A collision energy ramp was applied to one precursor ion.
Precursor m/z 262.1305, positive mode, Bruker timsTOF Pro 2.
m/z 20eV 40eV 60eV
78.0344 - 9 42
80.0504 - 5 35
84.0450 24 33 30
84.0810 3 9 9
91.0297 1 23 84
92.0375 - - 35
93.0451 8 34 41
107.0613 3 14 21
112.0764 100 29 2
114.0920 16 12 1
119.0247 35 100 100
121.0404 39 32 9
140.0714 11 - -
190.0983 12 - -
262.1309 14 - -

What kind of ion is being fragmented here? [M+H]+
Major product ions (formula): 140.0714 C7H10NO2+, 114.0920 C6H12NO+, 112.0764 C6H10NO+, 84.0450 C4H6NO+, 80.0504 C5H6N+, 78.0344 C5H4N+
Which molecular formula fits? C12H15N5O2
Structure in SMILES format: O=C(c1ccc2nnnn2c1)N1CCCOC(C)C1
